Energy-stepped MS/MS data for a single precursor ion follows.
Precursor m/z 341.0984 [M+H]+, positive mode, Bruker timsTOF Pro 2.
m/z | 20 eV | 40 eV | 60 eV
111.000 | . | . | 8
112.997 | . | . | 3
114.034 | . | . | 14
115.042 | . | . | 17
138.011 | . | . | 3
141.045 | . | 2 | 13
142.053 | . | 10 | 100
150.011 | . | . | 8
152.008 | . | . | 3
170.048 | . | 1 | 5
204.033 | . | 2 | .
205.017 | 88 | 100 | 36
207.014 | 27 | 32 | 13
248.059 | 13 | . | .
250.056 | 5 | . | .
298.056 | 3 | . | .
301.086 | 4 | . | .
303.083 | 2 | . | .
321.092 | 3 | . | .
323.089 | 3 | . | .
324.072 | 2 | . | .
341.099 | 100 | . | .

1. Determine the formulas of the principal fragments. 248.059 C12H11ClN3O+; 205.017 C10H6ClN2O+; 141.045 C9H5N2+
2. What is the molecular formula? C15H15ClF2N4O
3. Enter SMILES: O=C(c1ccn(-c2ccccc2Cl)n1)N1CCNCC1C(F)F
